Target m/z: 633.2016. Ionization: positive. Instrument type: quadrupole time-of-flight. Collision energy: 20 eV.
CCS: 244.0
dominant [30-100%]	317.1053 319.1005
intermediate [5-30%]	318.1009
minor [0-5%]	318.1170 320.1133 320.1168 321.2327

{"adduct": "[2M+H]+", "formula": "C17H17ClN2O2", "fragments": "317.1053 C17H18ClN2O2+"}
